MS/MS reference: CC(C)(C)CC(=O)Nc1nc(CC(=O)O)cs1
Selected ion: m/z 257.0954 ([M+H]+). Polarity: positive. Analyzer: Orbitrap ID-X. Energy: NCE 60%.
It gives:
113.0164 | 1000 <C4H5N2S+> / 57.0696 | 224 <C4H9+> / 70.9947 | 67 / 86.0055 | 30 <C3H4NS+>
